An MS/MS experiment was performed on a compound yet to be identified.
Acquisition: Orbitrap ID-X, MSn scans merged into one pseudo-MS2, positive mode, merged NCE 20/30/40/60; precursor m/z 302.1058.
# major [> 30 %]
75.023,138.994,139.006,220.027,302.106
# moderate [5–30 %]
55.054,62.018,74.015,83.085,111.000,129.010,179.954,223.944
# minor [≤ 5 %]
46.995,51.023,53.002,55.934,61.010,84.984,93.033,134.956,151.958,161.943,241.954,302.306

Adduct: [M+H]+
Formula: C16H16ClN3O
Smiles: N#Cc1nc(-c2ccccc2Cl)oc1NC1CCCCC1
